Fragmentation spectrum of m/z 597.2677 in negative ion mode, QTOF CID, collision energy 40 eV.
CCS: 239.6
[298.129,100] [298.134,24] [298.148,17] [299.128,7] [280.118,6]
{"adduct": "[2M-H]-", "formula": "C15H17N5O2", "fragments": "298.129 C15H16N5O2-", "rdbe": "10"}
